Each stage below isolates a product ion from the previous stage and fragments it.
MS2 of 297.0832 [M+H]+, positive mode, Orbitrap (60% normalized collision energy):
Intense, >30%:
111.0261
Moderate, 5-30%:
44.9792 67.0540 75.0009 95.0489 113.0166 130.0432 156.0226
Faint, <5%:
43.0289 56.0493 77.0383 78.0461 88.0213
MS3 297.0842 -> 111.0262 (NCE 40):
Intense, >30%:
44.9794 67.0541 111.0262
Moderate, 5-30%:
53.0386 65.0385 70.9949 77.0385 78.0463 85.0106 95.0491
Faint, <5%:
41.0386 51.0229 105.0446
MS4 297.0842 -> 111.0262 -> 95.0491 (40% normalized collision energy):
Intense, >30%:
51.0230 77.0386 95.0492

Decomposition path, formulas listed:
C12H17N4OS2+ -(C6H10N4OS)-> C6H7S+
1. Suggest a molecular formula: C12H16N4OS2
2. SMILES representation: CCc1nnc(NC(=O)N(C)C(C)c2cccs2)s1
